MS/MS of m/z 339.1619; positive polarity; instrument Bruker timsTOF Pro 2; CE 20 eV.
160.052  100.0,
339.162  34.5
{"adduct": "[M+H]+", "neutral_mass": "338.1543", "formula": "C19H19FN4O", "precursor_ion": "C19H20FN4O+", "fragments": "160.052 C8H6N3O+", "smiles": "Cc1ccn2ncc(C(=O)N3CCCC3Cc3cccc(F)c3)c2n1", "name": "2-[(3-fluorophenyl)methyl]-1-{5-methylpyrazolo[1,5-a]pyrimidine-3-carbonyl}pyrrolidine"}
